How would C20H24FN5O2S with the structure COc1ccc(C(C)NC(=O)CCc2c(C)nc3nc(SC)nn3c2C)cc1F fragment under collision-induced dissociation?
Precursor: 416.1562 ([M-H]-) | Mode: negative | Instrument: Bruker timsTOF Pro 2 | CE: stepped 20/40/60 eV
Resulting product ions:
Mz 146.0597 Int 0.079
Mz 152.0515 Int 0.291
Mz 159.0681 Int 0.060
Mz 173.0836 Int 0.048
Mz 178.0315 Int 0.188
Mz 180.0437 Int 0.022
Mz 191.0398 Int 0.163
Mz 193.0550 Int 0.129
Mz 206.0633 Int 0.189
Mz 221.0868 Int 1.000
Mz 247.0670 Int 0.087
Mz 416.1569 Int 0.899
